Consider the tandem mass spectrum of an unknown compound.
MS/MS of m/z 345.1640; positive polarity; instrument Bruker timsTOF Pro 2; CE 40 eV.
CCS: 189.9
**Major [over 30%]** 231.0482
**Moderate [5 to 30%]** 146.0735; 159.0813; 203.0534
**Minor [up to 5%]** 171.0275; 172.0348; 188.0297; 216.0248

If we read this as [M+H]+, the neutral should be 345.1640 - 1.0073 = 344.1567 Da.
Taking C19H24N2O2S from the 63 candidates at 10 ppm (+2.5 ppm error, RDBE 9).
Explained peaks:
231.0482 C13H11O2S+, loss of C6H14N2
203.0534 C12H11OS+, loss of C7H14N2O
188.0297 C11H8OS+, loss of C8H17N2O
Everything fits COc1ccc(-c2cc(C(=O)N3CCC(N)CC3C)sc2C)cc1, a C19H24N2O2S molecule.
Stereoisomers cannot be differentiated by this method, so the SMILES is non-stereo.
